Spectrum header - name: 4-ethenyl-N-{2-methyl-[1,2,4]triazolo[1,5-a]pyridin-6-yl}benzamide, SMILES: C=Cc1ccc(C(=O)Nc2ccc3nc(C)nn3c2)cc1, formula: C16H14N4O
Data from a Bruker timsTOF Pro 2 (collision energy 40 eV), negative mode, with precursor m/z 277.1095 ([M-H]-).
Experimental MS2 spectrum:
>30% | 173.047
5-30% | 103.055 122.035 146.059 158.024 159.031 234.103 277.109
